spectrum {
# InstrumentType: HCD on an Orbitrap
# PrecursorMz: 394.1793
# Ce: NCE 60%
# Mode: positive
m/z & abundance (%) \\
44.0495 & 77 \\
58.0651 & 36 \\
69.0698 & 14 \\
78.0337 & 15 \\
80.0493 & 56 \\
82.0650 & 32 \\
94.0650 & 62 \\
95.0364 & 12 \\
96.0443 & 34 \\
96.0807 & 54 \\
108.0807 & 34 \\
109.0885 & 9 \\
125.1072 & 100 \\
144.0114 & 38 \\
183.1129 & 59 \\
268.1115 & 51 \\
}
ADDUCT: [M+H]+
FORMULA: C19H27N3O4S
SMILES: CC12CN(C(=O)COC3CCCC3)CC1CN(S(=O)(=O)c1cccnc1)C2
